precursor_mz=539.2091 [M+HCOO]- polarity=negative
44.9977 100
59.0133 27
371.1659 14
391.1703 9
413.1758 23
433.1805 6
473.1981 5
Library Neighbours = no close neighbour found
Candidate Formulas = C26H32F2O7 (-1.4 ppm), C16H36ClFN6O6S (+3.9 ppm), C19H33Cl2FN8O2 (+4.3 ppm), C21H42Cl2FO5P (-4.4 ppm); 146 CHNOPSFCl formulas within 5 ppm
Formula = C26H32F2O7
Fragments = 473.1981 C26H30FO7-, 371.1659 C22H24FO4-, 59.0133 C2H3O2-, 44.9977 CHO2-
Diagnostic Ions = 59.0133 = acetate or sugar cross-ring ion
Class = Pregnane steroids
Smiles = CC(=O)OCC(=O)C1(OC(C)=O)C(C)CC2C3CC(F)C4=CC(=O)C=CC4(C)C3(F)C(O)CC21C
Name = Diflorasone diacetate
Instrument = Orbitrap ID-X
Collision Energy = 20% (normalized)
